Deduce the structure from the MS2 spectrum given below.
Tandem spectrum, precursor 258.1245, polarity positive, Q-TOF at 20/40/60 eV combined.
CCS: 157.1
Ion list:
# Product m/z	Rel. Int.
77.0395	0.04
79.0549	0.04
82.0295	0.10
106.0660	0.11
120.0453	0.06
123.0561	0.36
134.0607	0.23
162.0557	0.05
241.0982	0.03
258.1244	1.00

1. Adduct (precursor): [M+H]+
2. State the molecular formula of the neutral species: C14H15N3O2
3. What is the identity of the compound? 4-(1,5-dimethyl-1H-pyrazole-4-carbonyl)-3,4-dihydro-2H-1,4-benzoxazine
4. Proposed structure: Cc1c(C(=O)N2CCOc3ccccc32)cnn1C
